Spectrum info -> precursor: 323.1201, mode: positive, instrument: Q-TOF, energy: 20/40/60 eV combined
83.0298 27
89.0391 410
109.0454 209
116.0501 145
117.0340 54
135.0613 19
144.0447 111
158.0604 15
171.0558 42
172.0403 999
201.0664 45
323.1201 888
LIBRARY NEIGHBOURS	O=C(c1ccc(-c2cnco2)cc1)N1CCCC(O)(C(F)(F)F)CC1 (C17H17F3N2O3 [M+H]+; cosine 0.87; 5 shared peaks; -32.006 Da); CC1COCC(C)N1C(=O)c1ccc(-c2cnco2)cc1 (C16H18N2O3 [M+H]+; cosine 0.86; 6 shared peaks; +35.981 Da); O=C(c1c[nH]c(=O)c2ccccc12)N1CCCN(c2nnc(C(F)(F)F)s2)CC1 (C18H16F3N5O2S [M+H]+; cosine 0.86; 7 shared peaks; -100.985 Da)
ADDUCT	[M+H]+
FORMULA	C19H15FN2O2
FRAGMENTS	201.0664 C11H9N2O2+; 172.0403 C10H6NO2+; 171.0558 C10H7N2O+; 144.0447 C9H6NO+; 117.0340 C8H5O+; 109.0454 C7H6F+; 89.0391 C7H5+
DIAGNOSTIC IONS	109.0454 = fluorobenzyl
SMILES	O=C(c1ccc(-c2cnco2)cc1)N1CC(c2ccccc2F)C1
